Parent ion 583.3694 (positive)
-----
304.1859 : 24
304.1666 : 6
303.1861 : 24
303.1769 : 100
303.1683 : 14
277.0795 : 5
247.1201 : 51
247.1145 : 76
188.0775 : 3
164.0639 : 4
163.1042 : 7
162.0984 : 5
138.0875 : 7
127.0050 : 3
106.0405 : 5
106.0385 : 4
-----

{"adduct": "[2M+Na]+", "formula": "C14H24N4O2", "precursor_ion": "C28H48N8NaO4+", "smiles": "C1CCCC(NC(=O)Nc2ccnn2C(C)(C)C)C1O", "instrument": "Bruker timsTOF Pro 2", "collision_energy": "60 eV", "ccs": "250.8"}
